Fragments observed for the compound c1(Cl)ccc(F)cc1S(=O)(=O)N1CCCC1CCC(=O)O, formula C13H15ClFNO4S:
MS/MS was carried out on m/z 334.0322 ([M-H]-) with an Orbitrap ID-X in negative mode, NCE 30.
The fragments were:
x = 61.9880 | h = 2; x = 63.9620 | h = 8 | assignment = O2S-; x = 64.9697 | h = 41 | assignment = HO2S-; x = 113.0603 | h = 2 | assignment = C6H9O2-; x = 128.9907 | h = 17 | assignment = C6H3ClF-;
x = 144.0016 | h = 24; x = 158.9915 | h = 14; x = 192.9525 | h = 17; x = 200.0181 | h = 5; x = 207.9633 | h = 97;
x = 226.0797 | h = 28; x = 254.0650 | h = 8 | assignment = C12H13FNO2S-; x = 290.0417 | h = 100 | assignment = C12H14ClFNO2S-; x = 334.0317 | h = 28 | assignment = C13H14ClFNO4S-
